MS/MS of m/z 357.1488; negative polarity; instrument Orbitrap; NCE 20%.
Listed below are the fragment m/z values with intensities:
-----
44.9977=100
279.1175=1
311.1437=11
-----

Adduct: [M+HCOO]-
Formula: C15H24N2O3S
Fragments: 311.1437 C15H23N2O3S-
Groups: amide, methoxy, thioether
Smiles: COC1(CNC(=O)CCc2c(C)noc2C)CCSCC1
